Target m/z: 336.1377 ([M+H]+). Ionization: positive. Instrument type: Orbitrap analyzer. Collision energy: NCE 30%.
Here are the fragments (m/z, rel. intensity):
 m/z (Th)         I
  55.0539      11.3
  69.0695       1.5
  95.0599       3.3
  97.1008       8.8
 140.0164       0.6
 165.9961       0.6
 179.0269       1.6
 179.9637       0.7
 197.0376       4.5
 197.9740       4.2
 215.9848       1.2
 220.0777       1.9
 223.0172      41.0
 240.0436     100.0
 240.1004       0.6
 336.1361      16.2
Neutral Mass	335.1304
Precursor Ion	C16H22N3O3S+
Fragments	240.0436 C9H10N3O3S+, 223.0172 C9H7N2O3S+, 197.0376 C8H9N2O2S+, 97.1008 C7H13+, 55.0539 C4H7+
Formula	C16H21N3O3S
Rdbe	8
Groups	amide, thiophene, pyrimidine
Smiles	Cn1c(=O)c2cc(C(=O)NC3CCCCCC3)sc2n(C)c1=O
